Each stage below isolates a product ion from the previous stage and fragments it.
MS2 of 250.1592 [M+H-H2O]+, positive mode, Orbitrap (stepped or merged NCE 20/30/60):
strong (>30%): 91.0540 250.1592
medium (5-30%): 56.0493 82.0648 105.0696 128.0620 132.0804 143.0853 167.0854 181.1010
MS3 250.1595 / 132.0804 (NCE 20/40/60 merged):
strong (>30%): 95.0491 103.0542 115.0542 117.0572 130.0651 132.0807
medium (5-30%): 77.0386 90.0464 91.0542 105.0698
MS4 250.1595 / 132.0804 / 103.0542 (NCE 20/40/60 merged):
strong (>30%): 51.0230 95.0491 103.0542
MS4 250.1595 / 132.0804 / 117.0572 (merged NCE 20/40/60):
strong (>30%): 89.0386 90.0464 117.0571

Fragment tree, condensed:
C18H20N+, minus C9H10 gives C9H10N+, minus CH3N gives C8H7+
C18H20N+, minus C9H10 gives C9H10N+, minus CH3 gives C8H7N+
State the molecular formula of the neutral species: C18H21NO
Any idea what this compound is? Azacyclonol
Deduced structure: OC(c1ccccc1)(c1ccccc1)C1CCNCC1
